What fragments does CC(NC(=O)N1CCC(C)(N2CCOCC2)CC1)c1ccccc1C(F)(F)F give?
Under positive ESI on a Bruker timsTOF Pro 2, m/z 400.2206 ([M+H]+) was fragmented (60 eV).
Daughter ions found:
strong (>30%): 153.051 [C9H7F2+] 150.072 [C9H9FN+] 133.045 [C9H6F+] 82.066 [C5H8N+]
medium (5-30%): 173.058 [C9H8F3+] 130.066 [C9H8N+] 103.055 [C8H7+] 98.097 [C6H12N+] 95.050 [C6H7O+] 88.076 [C4H10NO+] 81.070 [C6H9+] 79.055
